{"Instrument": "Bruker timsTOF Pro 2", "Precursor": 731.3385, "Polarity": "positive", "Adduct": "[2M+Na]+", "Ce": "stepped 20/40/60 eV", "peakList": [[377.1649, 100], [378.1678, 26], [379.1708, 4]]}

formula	C21H23FN2O2
